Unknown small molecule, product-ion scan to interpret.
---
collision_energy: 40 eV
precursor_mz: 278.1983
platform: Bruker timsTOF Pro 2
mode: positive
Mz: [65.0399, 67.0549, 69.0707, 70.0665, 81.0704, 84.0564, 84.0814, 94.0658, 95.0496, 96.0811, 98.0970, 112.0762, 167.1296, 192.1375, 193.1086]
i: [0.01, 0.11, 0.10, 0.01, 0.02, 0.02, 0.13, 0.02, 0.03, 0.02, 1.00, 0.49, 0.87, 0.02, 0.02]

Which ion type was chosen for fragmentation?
[M+H]+
Best-fit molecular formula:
C14H23N5O
Can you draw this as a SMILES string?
NC1CCC(C(=O)N2CCCC(Cn3cncn3)C2)C1
